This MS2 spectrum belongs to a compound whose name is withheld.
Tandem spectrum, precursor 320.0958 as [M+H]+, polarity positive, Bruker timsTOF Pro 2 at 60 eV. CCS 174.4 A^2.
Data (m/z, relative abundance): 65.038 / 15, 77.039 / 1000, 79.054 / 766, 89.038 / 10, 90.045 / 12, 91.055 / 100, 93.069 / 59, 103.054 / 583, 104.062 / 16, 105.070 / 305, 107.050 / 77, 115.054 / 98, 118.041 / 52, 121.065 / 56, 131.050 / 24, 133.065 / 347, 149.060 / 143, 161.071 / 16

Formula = C16H17NO4S
Smiles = C1COc2cc(S(=O)(=O)NC(C)c3ccccc3)ccc2O1
